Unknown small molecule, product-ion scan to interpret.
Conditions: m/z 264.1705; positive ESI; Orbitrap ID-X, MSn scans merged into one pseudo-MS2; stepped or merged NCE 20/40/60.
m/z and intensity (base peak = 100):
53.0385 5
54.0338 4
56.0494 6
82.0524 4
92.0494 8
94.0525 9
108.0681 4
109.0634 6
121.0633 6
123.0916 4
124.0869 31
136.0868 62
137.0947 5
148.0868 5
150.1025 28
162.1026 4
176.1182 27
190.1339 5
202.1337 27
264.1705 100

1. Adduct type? [M+H]+
2. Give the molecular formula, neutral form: C14H21N3O2
3. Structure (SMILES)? n1cnc(CC)cc1N1CCCC(CCC(=O)O)C1
